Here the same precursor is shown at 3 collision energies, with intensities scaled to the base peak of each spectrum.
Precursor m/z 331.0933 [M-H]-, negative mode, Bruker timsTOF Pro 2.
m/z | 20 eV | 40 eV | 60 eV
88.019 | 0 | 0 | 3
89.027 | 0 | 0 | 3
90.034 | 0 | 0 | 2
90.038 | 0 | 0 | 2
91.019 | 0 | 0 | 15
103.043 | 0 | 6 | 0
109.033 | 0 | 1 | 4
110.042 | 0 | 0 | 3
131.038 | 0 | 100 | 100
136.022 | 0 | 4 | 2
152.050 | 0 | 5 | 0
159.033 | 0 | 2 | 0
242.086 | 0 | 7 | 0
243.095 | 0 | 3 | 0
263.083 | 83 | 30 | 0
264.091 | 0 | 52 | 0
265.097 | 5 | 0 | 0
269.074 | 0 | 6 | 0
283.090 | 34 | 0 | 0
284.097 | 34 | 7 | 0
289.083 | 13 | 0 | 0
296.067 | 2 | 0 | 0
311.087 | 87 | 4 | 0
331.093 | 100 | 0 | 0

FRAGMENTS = 311.087 C17H15N2O2S-, 289.083 C15H14FN2OS-, 284.097 C16H13FN2O2-, 283.090 C16H15N2OS-, 264.091 C16H12N2O2-, 263.083 C16H11N2O2-
FORMULA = C17H17FN2O2S
SMILES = CSCc1ccc(NC(=O)c2ccc(F)c(NC(C)=O)c2)cc1
NAME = 3-acetamido-4-fluoro-N-{4-[(methylsulfanyl)methyl]phenyl}benzamide
